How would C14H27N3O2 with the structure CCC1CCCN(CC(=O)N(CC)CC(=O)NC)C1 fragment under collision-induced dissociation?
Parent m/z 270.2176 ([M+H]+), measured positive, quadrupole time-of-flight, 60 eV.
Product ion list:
{[126.1282,100] C8H16N+ | [98.0971,15] C6H12N+ | [97.0887,9] C6H11N+ | [84.0805,19] C5H10N+ | [83.0854,22] C6H11+ | [83.0729,17] C5H9N+ | [82.0651,19] C5H8N+ | [70.0651,5] C4H8N+}
CCS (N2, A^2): 165.4
